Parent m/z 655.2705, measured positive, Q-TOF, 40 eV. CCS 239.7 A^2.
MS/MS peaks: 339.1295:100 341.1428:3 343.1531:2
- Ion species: [2M+Na]+
- Determine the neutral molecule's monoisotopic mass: 316.1399
- What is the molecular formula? C15H19F3N2O2
